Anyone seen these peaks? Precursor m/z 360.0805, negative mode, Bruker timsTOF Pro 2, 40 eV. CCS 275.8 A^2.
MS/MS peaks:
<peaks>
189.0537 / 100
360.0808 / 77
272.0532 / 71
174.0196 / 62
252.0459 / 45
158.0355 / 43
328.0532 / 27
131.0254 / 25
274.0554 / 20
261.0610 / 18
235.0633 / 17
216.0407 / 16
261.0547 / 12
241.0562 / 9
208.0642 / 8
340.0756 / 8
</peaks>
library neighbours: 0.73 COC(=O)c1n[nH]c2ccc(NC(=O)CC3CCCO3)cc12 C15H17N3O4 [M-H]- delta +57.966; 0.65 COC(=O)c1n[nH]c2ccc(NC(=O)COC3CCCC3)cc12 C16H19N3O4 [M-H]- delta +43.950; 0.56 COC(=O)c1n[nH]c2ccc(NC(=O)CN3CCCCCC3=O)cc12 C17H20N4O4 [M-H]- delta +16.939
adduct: [M-H]-
neutral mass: 361.0874
formula: C17H13F2N3O4
groups: ester; amide; methoxy; benzene ring; pyrazole
smiles: COC(=O)c1n[nH]c2ccc(NC(=O)c3ccc(OC(F)F)cc3)cc12
